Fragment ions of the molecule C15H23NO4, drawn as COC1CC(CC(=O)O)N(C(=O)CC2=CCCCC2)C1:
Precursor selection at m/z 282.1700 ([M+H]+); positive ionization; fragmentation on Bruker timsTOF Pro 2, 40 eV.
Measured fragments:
67.0553 8
68.0505 44
82.0662 20
95.0861 66
100.0764 100
110.0609 20
123.0813 20
160.0979 25
